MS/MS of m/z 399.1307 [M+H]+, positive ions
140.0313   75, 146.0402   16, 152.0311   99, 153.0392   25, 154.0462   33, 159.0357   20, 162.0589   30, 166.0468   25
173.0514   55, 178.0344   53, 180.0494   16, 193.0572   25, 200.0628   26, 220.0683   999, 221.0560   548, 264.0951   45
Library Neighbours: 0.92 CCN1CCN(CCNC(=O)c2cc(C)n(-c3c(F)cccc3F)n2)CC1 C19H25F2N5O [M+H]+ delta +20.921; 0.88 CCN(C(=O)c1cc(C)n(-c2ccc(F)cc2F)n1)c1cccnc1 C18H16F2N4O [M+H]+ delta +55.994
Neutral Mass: 398.1224
Formula: C17H20F2N4O3S
Fragments: 264.0951 C13H12F2N3O+; 220.0683 C11H8F2N3+; 173.0514 C10H6FN2+; 162.0589 C6H12NO2S+
Smiles: n1(-c2c(F)cccc2F)nc(C(=O)NCCN2CCS(=O)(=O)CC2)cc1C
Name: 1-(2,6-difluorophenyl)-N-[2-(1,1-dioxo-1lambda6-thiomorpholin-4-yl)ethyl]-5-methyl-1H-pyrazole-3-carboxamide
Instrument: Bruker timsTOF Pro 2
Collision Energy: 60 eV
Ccs: 197.4
